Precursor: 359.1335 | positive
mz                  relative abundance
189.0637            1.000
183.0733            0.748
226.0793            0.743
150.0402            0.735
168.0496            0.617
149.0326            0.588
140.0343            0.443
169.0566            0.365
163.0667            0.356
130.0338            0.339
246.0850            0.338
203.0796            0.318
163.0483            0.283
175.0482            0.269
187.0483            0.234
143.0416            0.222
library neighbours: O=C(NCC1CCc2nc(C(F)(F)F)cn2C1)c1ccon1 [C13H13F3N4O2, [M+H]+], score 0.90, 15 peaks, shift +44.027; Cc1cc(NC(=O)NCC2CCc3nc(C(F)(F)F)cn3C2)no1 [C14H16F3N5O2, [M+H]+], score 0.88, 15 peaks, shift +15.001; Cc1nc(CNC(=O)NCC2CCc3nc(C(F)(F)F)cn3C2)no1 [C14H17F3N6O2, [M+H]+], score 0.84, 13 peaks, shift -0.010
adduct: [M+H]+
candidate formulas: C14H22ClF3N2O3 (-2.5 ppm), C15H17F3N4O3 (+2.6 ppm), C13H22N6O2S2 (+4.6 ppm), C11H21F6N2O2P (+4.9 ppm), C13H16F6N4O (+9.5 ppm); 88 CHNOPSFCl formulas within 10 ppm
formula: C15H17F3N4O3
fragments: 189.0637 C8H8F3N2+, 183.0733 C9H9F2N2+, 150.0402 C5H5F3N2+
smiles: COCc1cc(C(=O)NCC2CCc3nc(C(F)(F)F)cn3C2)no1
instrument: Bruker timsTOF Pro 2
collision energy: 60 eV
ccs: 176.4
